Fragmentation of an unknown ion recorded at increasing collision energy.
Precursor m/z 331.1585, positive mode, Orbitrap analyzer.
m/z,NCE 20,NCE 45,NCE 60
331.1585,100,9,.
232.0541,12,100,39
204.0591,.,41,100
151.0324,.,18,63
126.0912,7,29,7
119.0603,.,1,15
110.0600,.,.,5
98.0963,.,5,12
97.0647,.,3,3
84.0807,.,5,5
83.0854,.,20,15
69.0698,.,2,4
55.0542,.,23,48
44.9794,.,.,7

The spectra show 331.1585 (C17H23N4OS+) as the strongest signal at low energy, with 204.0591 (C10H10N3S+) taking its place at high energy.
{"adduct": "[M+H]+", "fragments": "232.0541 C11H10N3OS+, 204.0591 C10H10N3S+, 151.0324 C7H7N2S+, 126.0912 C7H12NO+, 98.0963 C6H12N+, 83.0854 C6H11+, 55.0542 C4H7+", "formula": "C17H22N4OS", "smiles": "Cc1ccnc(Nc2nc(C)c(C(=O)N3CCC(C)CC3)s2)c1", "name": "4-METHYL-N-[4-METHYL-5-(4-METHYLPIPERIDINE-1-CARBONYL)-1,3-THIAZOL-2-YL]PYRIDIN-2-AMINE"}
